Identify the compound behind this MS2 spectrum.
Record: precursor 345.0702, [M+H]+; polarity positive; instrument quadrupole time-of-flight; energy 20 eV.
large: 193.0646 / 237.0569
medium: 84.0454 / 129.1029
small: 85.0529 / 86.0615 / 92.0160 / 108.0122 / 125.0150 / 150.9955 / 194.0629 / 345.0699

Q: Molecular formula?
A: C12H16N4O4S2
Q: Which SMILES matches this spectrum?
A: CN(C)S(=O)(=O)N1CCOCC1c1nc(-c2cccs2)no1
